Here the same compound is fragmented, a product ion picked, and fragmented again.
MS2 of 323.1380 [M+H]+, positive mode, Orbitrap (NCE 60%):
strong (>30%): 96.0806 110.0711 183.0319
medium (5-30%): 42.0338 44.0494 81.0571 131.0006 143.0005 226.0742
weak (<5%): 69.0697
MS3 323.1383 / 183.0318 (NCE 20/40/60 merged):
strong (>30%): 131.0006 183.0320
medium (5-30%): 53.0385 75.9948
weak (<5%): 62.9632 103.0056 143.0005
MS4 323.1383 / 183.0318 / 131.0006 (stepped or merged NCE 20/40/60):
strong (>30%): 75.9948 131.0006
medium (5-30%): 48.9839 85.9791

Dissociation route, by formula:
C14H20ClN6O+, minus C6H12N4 gives C8H8ClN2O+, minus C4H4 gives C4H4ClN2O+
{"formula": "C14H19ClN6O", "smiles": "Cc1nnc(CN2CCC(Oc3ncc(Cl)cn3)CC2)n1C"}
